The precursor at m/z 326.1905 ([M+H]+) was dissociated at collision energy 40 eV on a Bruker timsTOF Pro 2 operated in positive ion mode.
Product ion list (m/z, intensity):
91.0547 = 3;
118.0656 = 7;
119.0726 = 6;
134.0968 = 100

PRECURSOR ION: C16H28N3O2S+
DIAGNOSTIC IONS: 91.0547 = benzyl/tropylium
FORMULA: C16H27N3O2S
RDBE: 5
SMILES: CN(C)c1ccccc1CN1CCCCC1CNS(C)(=O)=O
